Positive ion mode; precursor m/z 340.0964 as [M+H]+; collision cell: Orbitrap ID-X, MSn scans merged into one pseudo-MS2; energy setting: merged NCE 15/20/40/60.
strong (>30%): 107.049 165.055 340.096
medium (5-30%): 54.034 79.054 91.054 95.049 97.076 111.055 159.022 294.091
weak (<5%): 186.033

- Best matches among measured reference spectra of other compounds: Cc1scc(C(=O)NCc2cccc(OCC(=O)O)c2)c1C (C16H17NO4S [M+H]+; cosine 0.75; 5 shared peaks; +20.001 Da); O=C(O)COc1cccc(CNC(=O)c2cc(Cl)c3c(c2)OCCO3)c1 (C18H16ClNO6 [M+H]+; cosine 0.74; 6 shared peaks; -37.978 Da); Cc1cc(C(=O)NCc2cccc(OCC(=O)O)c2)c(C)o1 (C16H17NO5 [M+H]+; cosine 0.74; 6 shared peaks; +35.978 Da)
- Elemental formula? C14H17N3O5S
- What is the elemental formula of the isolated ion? C14H18N3O5S+
- Which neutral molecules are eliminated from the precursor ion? CH2O2 (formic acid (or H2O + CO)) to 294.091
- Anything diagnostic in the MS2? 91.054 = benzyl/tropylium
- Canonical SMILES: Cc1cnn(C)c1S(=O)(=O)NCc1cccc(OCC(=O)O)c1
